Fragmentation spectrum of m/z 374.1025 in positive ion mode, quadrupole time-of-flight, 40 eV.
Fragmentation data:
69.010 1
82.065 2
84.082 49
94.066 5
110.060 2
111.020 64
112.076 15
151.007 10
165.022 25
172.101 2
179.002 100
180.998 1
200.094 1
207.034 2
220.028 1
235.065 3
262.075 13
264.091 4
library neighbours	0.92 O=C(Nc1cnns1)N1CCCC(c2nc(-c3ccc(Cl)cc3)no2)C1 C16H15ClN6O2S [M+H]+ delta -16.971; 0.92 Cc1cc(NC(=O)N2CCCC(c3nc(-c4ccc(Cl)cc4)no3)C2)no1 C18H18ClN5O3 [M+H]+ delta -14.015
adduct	[M+H]+
candidate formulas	C15H12F5N5O (-2.6 ppm), C17H16ClN5O3 (+2.8 ppm), C13H20ClF3N3O2P (+5.0 ppm), C11H20F5NO5S (-8.1 ppm); 120 CHNOPSFCl formulas within 10 ppm
formula	C17H16ClN5O3
precursor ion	C17H17ClN5O3+
fragments	262.075 C13H13ClN3O+, 179.002 C8H4ClN2O+, 165.022 C8H6ClN2+, 151.007 C7H4ClN2+, 112.076 C6H10NO+, 111.020 C4H3N2O2+, 94.066 C6H8N+, 84.082 C5H10N+
name	3-[3-(4-chlorophenyl)-1,2,4-oxadiazol-5-yl]-N-(1,2-oxazol-3-yl)piperidine-1-carboxamide
smiles	O=C(Nc1ccon1)N1CCCC(c2nc(-c3ccc(Cl)cc3)no2)C1
